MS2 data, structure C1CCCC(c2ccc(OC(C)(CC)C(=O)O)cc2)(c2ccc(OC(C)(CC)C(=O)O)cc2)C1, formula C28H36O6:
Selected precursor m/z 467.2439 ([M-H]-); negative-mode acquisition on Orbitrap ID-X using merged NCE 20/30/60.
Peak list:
above 30% of base peak: 99.0448 [C5H7O2-], 267.1381 [C18H19O2-], 367.1904 [C23H27O4-]
5-30%: 467.2427 [C28H35O6-]
below 5%: 173.0963 [C12H13O-]
